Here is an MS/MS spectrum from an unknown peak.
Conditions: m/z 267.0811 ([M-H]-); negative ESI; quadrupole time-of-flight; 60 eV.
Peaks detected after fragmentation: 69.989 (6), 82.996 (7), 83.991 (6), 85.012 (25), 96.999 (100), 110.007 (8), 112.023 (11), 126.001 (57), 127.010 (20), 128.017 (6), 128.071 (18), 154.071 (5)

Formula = C12H16N2O3S
Smiles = O=C(O)C1CCCN(C(=O)CCc2cscn2)C1
